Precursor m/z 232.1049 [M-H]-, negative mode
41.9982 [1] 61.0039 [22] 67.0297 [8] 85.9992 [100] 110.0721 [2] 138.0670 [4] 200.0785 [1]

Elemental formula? C7H15N5O4. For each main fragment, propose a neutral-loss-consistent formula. 138.0670 C6H8N3O-; 85.9992 CN3O2-; 67.0297 C3H3N2-; 61.0039 HN2O2-. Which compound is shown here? methyl (2S)-2-amino-5-[(N-nitrocarbamimidoyl)amino]pentanoate. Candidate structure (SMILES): C(CCC(N)C(=O)OC)N=C(N)N[N+](=O)[O-]. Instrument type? Orbitrap ID-X. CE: 20% (normalized).
